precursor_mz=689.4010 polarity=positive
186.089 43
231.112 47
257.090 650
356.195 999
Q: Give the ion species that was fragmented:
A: [2M+Na]+
Q: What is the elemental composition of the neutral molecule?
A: C18H27N3O3
Q: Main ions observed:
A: 356.195 C18H27N3NaO3+; 257.090 C12H14N2NaO3+; 231.112 C13H15N2O2+; 186.089 C10H13NNaO+
Q: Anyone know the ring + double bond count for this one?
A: 7
Q: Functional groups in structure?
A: amide, imide, aniline nitrogen, urea, benzene ring
Q: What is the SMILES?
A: CCOc1ccccc1NC(C)C(=O)NC(=O)NC1CCCCC1
Q: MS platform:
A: Bruker timsTOF Pro 2
Q: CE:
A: 40 eV
Q: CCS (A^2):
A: 285.1
